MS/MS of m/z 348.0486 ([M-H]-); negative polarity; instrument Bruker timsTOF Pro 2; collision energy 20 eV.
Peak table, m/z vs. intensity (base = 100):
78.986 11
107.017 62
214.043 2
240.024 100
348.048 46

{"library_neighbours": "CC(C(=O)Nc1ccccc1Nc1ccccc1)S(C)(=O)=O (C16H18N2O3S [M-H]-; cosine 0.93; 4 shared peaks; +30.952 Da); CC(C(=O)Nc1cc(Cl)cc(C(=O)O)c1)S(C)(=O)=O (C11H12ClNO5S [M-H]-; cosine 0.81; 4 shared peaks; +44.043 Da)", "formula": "C15H15N3O3S2", "smiles": "CC(C(=O)Nc1ccc(-c2cn3ccsc3n2)cc1)S(C)(=O)=O"}
